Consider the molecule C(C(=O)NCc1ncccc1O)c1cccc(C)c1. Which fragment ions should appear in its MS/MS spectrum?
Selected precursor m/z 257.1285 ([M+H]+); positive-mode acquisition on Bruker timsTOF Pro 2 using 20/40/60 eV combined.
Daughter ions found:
m/z 77.0392   11 "C6H5+" / 79.0548   7 "C6H7+" / 80.0502   13 "C5H6N+" / 103.0549   9 "C8H7+" / 105.0706   77 "C8H9+" / 108.0452   100 "C6H6NO+" / 125.0718   60 "C6H9N2O+" / 150.0924   5 "C9H12NO+" / 239.1188   12 "C15H15N2O+" / 257.1292   44 "C15H17N2O2+".
